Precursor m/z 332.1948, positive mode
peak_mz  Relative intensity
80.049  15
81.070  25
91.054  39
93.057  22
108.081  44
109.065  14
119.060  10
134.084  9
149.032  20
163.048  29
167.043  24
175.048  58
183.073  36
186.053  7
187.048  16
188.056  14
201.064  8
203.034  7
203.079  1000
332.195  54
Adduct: [M+H]+
Formula: C16H24F3N3O
Smiles: CC1(C)CC(NCc2nc(C(F)(F)F)n3c2CCCC3)CCO1
Instrument: Orbitrap ID-X
Collision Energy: stepped or merged NCE 20/30/60
